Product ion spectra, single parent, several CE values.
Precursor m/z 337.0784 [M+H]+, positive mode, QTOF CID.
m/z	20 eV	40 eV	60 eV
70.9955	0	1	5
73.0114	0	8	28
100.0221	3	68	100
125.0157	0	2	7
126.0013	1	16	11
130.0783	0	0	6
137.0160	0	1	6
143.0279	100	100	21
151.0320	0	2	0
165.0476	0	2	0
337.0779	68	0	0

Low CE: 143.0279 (C5H7N2OS+) most intense. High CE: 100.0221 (C4H6NS+) most intense.
{"fragments": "143.0279 C5H7N2OS+; 126.0013 C5H4NOS+; 100.0221 C4H6NS+", "formula": "C16H17ClN2O2S", "smiles": "Cc1ncsc1C(=O)NC1(c2ccc(Cl)cc2)CCOCC1", "name": "N-[4-(4-chlorophenyl)oxan-4-yl]-4-methyl-1,3-thiazole-5-carboxamide"}
